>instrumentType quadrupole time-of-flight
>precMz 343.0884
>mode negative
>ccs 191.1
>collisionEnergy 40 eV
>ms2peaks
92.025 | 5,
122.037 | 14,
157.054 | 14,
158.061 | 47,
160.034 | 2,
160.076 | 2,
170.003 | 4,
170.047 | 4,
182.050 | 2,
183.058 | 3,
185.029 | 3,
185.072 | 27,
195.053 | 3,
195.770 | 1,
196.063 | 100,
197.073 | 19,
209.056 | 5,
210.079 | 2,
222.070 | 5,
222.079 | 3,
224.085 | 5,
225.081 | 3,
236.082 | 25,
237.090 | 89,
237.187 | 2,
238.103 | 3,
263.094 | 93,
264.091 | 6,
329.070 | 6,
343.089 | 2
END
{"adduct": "[M-H]-", "neutral_mass": "344.0943", "precursor_ion": "C16H15N4O3S-", "fragments": "329.070 C15H13N4O3S-", "formula": "C16H16N4O3S", "rdbe": "11", "groups": "methoxy; sulfonamide; benzene ring; pyridine; pyrazole", "smiles": "COc1ccc(S(=O)(=O)Nc2cccnc2-n2cccn2)cc1C", "name": "4-methoxy-3-methyl-N-[2-(1H-pyrazol-1-yl)pyridin-3-yl]benzene-1-sulfonamide"}
